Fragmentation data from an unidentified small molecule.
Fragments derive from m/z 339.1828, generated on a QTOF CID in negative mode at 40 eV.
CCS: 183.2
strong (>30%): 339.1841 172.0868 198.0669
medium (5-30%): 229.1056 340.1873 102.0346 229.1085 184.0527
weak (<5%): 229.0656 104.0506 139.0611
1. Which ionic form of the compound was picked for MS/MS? [M-H]-
2. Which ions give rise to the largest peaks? 229.1085 C12H13N4O-, 198.0669 C11H8N3O-, 184.0527 C10H6N3O-, 172.0868 C10H10N3-, 102.0346 C7H4N-
3. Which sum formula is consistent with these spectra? C19H24N4O2
4. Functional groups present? amide; lactam; benzene ring; pyrazole
5. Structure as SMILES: Cc1n[nH]c(-c2ccccc2)c1NC(=O)CN1CCCCCCC1=O
